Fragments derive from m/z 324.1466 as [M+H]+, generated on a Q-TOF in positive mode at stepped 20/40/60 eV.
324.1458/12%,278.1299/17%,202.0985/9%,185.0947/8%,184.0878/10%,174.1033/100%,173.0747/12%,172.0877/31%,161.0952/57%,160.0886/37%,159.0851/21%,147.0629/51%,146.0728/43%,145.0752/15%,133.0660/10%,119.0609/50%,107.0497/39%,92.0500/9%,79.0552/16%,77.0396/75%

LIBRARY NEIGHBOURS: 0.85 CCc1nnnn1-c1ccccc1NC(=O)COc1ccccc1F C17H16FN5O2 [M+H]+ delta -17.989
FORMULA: C17H17N5O2
FRAGMENTS: 107.0497 C7H7O+; 92.0500 C6H6N+; 79.0552 C6H7+; 77.0396 C6H5+
SMILES: CCc1nnnn1-c1ccccc1NC(=O)COc1ccccc1
